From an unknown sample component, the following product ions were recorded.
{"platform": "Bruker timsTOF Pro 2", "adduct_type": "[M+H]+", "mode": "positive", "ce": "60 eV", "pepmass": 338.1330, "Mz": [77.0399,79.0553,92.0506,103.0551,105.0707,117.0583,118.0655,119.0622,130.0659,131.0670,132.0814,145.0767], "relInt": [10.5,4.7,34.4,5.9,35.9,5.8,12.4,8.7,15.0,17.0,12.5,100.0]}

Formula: C19H19N3OS
Name: 1-(2,3-dihydro-1H-isoindol-2-yl)-2-{2-[(methylsulfanyl)methyl]-1H-1,3-benzodiazol-1-yl}ethan-1-one
Smiles: c1ccc2c(c1)nc(CSC)n2CC(=O)N1Cc2ccccc2C1
